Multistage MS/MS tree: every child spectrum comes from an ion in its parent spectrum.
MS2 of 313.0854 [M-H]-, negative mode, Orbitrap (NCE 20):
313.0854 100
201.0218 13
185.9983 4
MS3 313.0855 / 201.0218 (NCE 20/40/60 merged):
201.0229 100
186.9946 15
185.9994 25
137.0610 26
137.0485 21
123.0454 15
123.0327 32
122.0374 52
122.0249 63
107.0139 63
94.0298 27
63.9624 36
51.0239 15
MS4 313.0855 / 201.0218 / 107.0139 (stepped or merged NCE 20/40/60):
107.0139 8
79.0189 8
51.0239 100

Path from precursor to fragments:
C13H17N2O5S-, minus C5H8N2O gives C8H9O4S-
Formula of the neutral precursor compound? C13H18N2O5S. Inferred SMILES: O=S(=O)(NCC(=O)NC1CC1)c1ccc(OC)c(OC)c1.
